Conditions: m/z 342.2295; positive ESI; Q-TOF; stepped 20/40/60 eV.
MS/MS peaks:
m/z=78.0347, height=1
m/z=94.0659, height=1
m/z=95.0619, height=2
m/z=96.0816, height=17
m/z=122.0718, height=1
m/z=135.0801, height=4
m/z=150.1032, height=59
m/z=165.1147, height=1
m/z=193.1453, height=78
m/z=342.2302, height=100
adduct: [M+H]+
fragments: 193.1453 C10H17N4+; 150.1032 C8H12N3+; 96.0816 C6H10N+
formula: C19H27N5O
rdbe: 9
smiles: CCc1nc(C2CCN(CC(=O)Nc3cccc(C)c3C)CC2)n[nH]1
